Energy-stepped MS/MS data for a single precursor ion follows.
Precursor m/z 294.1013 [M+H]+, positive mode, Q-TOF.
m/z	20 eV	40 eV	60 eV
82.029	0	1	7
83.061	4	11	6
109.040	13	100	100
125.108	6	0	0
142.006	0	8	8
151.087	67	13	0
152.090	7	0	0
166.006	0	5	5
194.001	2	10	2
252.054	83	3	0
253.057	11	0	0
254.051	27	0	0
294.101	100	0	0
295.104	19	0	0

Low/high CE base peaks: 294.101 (C14H17ClN3O2+) / 109.040 (C5H5N2O+).
1. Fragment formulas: 252.054 C11H11ClN3O2+; 151.087 C8H11N2O+; 109.040 C5H5N2O+; 83.061 C4H7N2+
2. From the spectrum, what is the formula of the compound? C14H16ClN3O2
3. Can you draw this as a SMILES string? CC(C)n1ncc(C(=O)Nc2ccc(O)c(Cl)c2)c1C
4. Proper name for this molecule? N-(3-chloro-4-hydroxyphenyl)-5-methyl-1-(propan-2-yl)-1H-pyrazole-4-carboxamide
